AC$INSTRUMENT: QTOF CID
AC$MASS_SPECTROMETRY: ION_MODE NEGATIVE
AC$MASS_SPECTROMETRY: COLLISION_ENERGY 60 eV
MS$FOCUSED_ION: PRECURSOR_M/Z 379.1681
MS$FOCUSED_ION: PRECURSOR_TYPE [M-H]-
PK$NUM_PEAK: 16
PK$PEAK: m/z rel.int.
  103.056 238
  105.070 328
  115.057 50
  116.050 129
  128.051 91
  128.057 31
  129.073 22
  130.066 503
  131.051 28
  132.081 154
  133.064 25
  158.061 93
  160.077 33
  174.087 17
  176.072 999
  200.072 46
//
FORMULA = C22H24N2O4
SMILES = CC(=O)NC(CC(=O)N1Cc2ccccc2CC1C(=O)O)c1ccc(C)cc1
NAME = 2-[3-acetamido-3-(4-methylphenyl)propanoyl]-1,2,3,4-tetrahydroisoquinoline-3-carboxylic acid
